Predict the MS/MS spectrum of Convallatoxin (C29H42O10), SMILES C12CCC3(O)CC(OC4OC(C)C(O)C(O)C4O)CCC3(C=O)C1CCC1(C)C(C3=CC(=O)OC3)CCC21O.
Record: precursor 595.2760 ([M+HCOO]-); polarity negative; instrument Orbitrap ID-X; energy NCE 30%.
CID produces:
peak_mz = [59.0136,89.0243,101.0244,103.0401,119.0350,163.0614,385.2037,403.2142]
rel_int = [0.333,0.179,0.152,0.217,0.093,0.403,1.000,0.178]
ion = ["C2H3O2-","C3H5O3-","C4H5O3-","C4H7O3-","C4H7O4-","C6H11O5-","C23H29O5-","C23H31O6-"]
